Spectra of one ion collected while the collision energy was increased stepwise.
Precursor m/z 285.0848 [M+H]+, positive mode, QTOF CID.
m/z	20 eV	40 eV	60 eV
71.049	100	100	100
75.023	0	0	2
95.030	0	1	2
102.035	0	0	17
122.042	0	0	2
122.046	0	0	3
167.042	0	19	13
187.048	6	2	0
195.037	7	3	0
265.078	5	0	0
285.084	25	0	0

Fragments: 167.042 C8H5F2N2+, 71.049 C4H7O+
Formula: C13H11F3N2O2
Smiles: FC(F)(F)c1ccccc1-c1noc(C2CCCO2)n1
